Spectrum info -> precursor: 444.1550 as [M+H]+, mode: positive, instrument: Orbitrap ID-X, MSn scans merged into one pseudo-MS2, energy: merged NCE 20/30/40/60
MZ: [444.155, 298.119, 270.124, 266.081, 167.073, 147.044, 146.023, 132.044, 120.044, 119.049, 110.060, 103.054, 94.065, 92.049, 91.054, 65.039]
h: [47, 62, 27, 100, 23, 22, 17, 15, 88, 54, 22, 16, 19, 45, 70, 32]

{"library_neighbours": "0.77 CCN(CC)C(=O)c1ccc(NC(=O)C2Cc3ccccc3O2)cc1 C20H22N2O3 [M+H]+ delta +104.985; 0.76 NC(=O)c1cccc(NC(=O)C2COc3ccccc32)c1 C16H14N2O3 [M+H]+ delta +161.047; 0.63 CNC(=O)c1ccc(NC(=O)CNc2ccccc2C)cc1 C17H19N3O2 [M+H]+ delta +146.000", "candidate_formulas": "C25H21N3O5 (-0.9 ppm), C20H27ClF5NS (+1.0 ppm), C16H28F6NO2PS (-1.2 ppm); 107 CHNOPSFCl formulas within 5 ppm", "formula": "C25H21N3O5", "fragments": "298.119 C16H16N3O3+, 270.124 C15H16N3O2+, 266.081 C16H12NO3+, 120.044 C7H6NO+, 119.049 C8H7O+, 92.049 C6H6N+, 91.054 C7H7+, 65.039 C5H5+", "smiles": "CC1Oc2ccc(NC(=O)c3cccc(NC(=O)C4Cc5ccccc5O4)c3)cc2NC1=O"}
